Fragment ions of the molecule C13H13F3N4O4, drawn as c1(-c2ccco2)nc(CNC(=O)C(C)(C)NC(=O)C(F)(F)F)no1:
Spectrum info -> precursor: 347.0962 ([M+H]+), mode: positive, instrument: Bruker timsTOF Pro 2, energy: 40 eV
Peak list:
95.013 14 C5H3O2+
114.017 9 C2H3F3NO+
149.035 5 C7H5N2O2+
154.048 100 C5H7F3NO+
165.064 2 C6H8F3N2+
